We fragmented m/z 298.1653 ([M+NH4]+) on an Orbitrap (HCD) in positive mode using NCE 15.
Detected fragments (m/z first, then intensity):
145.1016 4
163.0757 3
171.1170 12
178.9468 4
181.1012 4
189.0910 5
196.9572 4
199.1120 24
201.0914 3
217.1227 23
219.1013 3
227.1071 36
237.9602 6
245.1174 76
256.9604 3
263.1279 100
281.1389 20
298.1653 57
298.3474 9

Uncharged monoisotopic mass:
280.1311
Formulas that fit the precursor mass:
C8H20N6O3S (-1.0 ppm), C15H20O5 (+1.4 ppm), C16H24S2 (-1.7 ppm), C13H22F2O2S (+2.2 ppm); 11 CHNOPSFCl formulas within 5 ppm
Which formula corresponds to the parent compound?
C15H20O5
RDBE:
6
Pathway, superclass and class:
Terpenoids > Sesquiterpenoids > Eudesmane sesquiterpenoids
Does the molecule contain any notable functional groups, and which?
lactone, aldehyde, alcohol
Elucidated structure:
C=C1C(=O)OC2C1C(O)CC1(C)C(O)CCC(C=O)C21
Reported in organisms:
Centaurea zuccariniana
